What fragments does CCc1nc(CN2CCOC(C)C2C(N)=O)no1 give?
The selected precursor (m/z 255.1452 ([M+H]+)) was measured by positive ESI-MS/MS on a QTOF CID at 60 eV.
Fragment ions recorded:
HIGH, > 30 %: 100.0763 112.0763. MID, 5–30 %: 70.0662 72.0818 80.0504 82.0661 84.0452. LOW, ≤ 5 %: 67.0426 83.0495 85.0542 98.0612 99.0688.
